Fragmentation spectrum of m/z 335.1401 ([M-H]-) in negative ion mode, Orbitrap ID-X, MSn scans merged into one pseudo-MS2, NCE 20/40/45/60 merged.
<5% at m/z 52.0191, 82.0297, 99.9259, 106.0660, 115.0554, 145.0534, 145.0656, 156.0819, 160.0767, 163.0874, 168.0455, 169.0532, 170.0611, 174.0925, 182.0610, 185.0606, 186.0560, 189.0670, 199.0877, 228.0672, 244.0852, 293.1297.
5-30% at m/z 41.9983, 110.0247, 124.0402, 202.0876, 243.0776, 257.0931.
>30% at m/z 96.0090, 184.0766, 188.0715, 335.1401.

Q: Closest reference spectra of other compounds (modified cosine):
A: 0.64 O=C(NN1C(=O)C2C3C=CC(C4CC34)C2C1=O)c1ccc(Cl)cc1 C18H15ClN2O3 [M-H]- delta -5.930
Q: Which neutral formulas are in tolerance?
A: C20H20N2O3 (0.0 ppm), C18H22F2N2S (+0.6 ppm), C15H23F3N2OS (-2.8 ppm), C13H17FN8O2 (+4.5 ppm); 27 CHNOPSFCl formulas within 5 ppm
Q: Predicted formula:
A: C20H20N2O3
Q: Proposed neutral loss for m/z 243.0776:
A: C7H8
Q: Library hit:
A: 2-(1,3-dioxooctahydro-4,6-ethenocyclopropa[f]isoindol-2(1H)-yl)-N-(3-methylphenyl)acetamide
Q: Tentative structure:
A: Cc1cccc(NC(=O)CN2C(=O)C3C4C=CC(C5CC45)C3C2=O)c1
